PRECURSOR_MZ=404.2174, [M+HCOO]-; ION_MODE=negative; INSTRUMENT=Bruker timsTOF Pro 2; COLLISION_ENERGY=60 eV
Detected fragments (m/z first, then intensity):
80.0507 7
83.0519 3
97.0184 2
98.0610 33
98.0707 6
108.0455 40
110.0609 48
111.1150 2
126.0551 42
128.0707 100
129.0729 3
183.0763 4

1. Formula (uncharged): C20H29N3O3
2. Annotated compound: 4-benzyl-N-[(4-carbamoyloxan-4-yl)methyl]piperidine-1-carboxamide
3. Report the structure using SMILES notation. NC(=O)C1(CNC(=O)N2CCC(Cc3ccccc3)CC2)CCOCC1
